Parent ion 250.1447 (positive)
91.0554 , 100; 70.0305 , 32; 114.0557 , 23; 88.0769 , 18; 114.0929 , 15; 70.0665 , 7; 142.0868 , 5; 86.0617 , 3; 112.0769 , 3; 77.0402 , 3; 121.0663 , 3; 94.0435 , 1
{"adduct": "[M+H]+", "candidate_formulas": "C11H20FNO4 (-0.9 ppm), C14H19NO3 (+3.7 ppm), C8H20N5O2P (+7.9 ppm), C11H23NO3S (-9.8 ppm); 9 CHNOPSFCl formulas within 10 ppm", "formula": "C14H19NO3", "fragments": "114.0557 C5H8NO2+; 91.0554 C7H7+; 70.0305 C3H4NO+", "diagnostic_ions": "77.0402 = phenyl", "smiles": "C(CC(=O)N1CCOCC1)Oc1ccccc1C", "instrument": "Bruker timsTOF Pro 2", "collision_energy": "60 eV", "ccs": "159.5"}
